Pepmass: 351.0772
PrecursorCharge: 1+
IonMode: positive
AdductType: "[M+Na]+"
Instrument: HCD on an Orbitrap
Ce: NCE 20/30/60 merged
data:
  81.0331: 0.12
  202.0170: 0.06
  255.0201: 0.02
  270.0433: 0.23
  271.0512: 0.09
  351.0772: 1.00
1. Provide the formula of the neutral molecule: C17H16N2O3S
2. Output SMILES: COc1cccc2sc(N(Cc3ccco3)C(=O)C3CC3)nc12
